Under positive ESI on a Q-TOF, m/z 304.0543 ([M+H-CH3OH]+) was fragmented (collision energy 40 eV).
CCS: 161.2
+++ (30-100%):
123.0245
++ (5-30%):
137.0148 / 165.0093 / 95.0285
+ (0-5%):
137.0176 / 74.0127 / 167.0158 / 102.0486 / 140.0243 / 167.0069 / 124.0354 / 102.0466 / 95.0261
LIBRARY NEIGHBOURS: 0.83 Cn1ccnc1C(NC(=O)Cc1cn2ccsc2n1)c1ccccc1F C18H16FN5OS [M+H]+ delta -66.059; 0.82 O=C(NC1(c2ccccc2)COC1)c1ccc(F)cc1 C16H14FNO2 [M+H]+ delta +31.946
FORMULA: C17H15ClFNO3
SMILES: COC(=O)CC(NC(=O)c1ccccc1F)c1ccccc1Cl
NAME: methyl 3-(2-chlorophenyl)-3-[(2-fluorophenyl)formamido]propanoate
